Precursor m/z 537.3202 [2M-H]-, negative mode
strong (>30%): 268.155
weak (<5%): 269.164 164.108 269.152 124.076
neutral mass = 269.1627
formula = C14H23NO4
fragments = 268.155 C14H22NO4-, 164.108 C10H14NO-
smiles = COCCC1(C(=O)N2CCC(C(=O)O)CC2)CCC1
instrument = Bruker timsTOF Pro 2
collision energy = 20/40/60 eV combined
ccs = 240.4
